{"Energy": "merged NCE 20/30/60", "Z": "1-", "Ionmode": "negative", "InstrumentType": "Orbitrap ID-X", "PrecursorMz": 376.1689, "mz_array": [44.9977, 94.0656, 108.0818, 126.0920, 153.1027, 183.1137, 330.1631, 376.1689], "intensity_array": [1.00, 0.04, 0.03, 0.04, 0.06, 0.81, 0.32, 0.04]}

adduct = [M+HCOO]-
formula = C15H23F2N3O3
fragments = 330.1631 C15H22F2N3O3-; 183.1137 C9H15N2O2-; 153.1027 C8H13N2O-
smiles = CNC(=O)C12CCOCC1CN(C(=O)NC1CCC(F)(F)C1)C2
